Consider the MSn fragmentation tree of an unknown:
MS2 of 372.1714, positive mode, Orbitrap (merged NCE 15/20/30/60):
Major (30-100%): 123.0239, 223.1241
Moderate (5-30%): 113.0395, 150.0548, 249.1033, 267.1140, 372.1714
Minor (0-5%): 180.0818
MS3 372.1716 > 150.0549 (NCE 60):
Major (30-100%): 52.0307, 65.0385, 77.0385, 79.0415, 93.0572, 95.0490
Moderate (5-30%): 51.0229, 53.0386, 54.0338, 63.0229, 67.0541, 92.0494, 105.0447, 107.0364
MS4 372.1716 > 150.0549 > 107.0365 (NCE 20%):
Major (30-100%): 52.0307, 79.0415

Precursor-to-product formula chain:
C20H23FN3O3+ -(C12H15FN2O)-> C8H8NO2+ -(C2H3O)-> C6H5NO+
What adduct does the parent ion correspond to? [M+H]+
Which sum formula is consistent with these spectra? C20H22FN3O3
Any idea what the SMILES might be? COc1ccccc1NC(=O)N1CCCN(C(=O)c2cccc(F)c2)CC1
